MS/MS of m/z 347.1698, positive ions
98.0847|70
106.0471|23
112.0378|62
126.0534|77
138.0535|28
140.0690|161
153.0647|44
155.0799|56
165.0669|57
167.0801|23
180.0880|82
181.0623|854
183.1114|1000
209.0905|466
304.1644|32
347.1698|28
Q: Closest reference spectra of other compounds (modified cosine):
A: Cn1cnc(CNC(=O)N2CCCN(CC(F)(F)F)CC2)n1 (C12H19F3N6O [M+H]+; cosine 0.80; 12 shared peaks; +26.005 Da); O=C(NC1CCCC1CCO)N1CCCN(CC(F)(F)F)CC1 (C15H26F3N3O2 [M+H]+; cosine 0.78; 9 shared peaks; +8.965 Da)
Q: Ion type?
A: [M+H]+
Q: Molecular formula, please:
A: C15H21F3N4O2
Q: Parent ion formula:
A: C15H22F3N4O2+
Q: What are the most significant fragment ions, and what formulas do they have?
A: 209.0905 C8H12F3N2O+; 183.1114 C7H14F3N2+; 180.0880 C7H11F3N2+; 165.0669 C8H9N2O2+; 140.0690 C5H9F3N+; 126.0534 C4H7F3N+; 112.0378 C3H5F3N+; 98.0847 C5H10N2+
Q: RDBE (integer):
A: 6
Q: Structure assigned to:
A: N-(5-cyclopropyl-3-methyl-1,2-oxazol-4-yl)-4-(2,2,2-trifluoroethyl)-1,4-diazepane-1-carboxamide
Q: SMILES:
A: Cc1noc(C2CC2)c1NC(=O)N1CCCN(CC(F)(F)F)CC1
Q: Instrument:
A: Bruker timsTOF Pro 2
Q: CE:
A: stepped 20/40/60 eV
Q: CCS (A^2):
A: 175.2
